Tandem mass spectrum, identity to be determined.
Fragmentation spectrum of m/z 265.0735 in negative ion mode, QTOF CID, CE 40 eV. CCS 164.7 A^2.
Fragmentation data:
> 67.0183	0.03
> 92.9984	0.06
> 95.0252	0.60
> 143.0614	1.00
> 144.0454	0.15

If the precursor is [M-H]-, then M = 265.0735 + 1.0073 = 266.0808 Da.
Exam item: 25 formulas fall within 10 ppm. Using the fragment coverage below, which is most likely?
C14H10N4O2 +1.5 ppm, 100%
C8H16Cl2N6 -2.2 ppm, 100%
C11H11FN4O3 -2.8 ppm, 100%
C9H11ClN8 +4.7 ppm, 100%
Spectrum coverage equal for C14H10N4O2 and C8H16Cl2N6. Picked C14H10N4O2, +1.5 ppm, RDBE 12.
Candidate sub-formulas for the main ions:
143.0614 C9H7N2-, loss of C5H2N2O2
95.0252 C4H3N2O-, loss of C10H6N2O
Rough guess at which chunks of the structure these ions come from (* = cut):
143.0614 *Nc1cccc2cccnc12
95.0252 *c1ccc(=O)[nH]n1
The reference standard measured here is 6-oxo-N-(quinolin-8-yl)-1,6-dihydropyridazine-3-carboxamide, C14H10N4O2, O=C(Nc1cccc2cccnc12)c1ccc(=O)[nH]n1.
